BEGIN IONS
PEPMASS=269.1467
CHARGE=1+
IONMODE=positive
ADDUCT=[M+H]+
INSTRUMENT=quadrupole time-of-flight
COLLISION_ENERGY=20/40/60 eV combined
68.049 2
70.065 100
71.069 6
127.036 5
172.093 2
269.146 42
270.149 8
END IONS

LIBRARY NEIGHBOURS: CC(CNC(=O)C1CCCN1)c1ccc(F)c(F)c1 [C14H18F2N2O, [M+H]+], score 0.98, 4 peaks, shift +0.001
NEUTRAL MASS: 268.1387
FORMULA: C14H18F2N2O
FRAGMENTS: 127.036 C7H5F2+; 70.065 C4H8N+
DIAGNOSTIC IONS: 70.065 = pyrrolinium (proline/pyrrolidine immonium)
SMILES: O=C(NCCCc1cc(F)cc(F)c1)C1CCCN1
